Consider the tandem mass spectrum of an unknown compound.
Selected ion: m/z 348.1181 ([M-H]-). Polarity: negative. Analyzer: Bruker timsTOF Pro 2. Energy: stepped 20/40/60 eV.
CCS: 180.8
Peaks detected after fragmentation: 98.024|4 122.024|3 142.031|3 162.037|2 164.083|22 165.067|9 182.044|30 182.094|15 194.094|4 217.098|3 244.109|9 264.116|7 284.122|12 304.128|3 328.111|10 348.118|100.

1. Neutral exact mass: 349.1249
2. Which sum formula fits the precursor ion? C14H17F3N3O4-
3. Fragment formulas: 182.094 C8H12N3O2-, 182.044 C6H7F3NO2-, 164.083 C8H10N3O-
4. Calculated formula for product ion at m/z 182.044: C6H7F3NO2-
5. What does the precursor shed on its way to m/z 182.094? C6H5F3O2
6. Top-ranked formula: C14H18F3N3O4
7. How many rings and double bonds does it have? 6
8. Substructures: carboxylic acid; amide; pyrrolidine; trifluoromethyl
9. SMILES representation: CC(C)c1noc(CCC(=O)N2CC(C(=O)O)C(C(F)(F)F)C2)n1
